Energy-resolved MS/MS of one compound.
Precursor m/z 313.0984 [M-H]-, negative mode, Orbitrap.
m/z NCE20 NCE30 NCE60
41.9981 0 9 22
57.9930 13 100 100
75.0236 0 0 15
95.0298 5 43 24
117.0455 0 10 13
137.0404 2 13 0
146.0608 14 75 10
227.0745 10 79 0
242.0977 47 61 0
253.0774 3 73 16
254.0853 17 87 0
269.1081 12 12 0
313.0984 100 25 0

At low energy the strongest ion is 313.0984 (C17H14FN2O3-), but at high energy 57.9930 (CNO2-) outgrows it.
{"formula": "C17H15FN2O3", "smiles": "Cn1cc(C=CC(=O)c2cccc(F)c2)cc1C=CC(=O)NO"}
